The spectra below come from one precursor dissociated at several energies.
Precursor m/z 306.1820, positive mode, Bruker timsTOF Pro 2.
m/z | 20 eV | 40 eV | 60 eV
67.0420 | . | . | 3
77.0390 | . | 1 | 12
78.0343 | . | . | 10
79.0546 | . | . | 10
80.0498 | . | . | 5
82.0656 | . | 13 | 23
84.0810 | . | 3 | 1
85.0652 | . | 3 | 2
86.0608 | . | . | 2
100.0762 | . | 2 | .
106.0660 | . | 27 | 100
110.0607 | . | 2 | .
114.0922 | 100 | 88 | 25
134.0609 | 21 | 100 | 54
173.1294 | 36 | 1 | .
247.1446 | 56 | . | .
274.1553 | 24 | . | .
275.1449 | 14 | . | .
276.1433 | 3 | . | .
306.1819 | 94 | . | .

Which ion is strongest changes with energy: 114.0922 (C6H12NO+) at the low end, 106.0660 (C7H8N+) at the high end.
ADDUCT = [M+H]+
FRAGMENTS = 274.1553 C15H20N3O2+, 247.1446 C14H19N2O2+, 173.1294 C8H17N2O2+, 134.0609 C8H8NO+, 114.0922 C6H12NO+, 106.0660 C7H8N+, 82.0656 C5H8N+, 79.0546 C6H7+
FORMULA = C16H23N3O3
NAME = 2-(methoxymethyl)-N-methyl-1-[2-(2-methylpyridin-3-yl)acetyl]pyrrolidine-2-carboxamide
SMILES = CNC(=O)C1(COC)CCCN1C(=O)Cc1cccnc1C
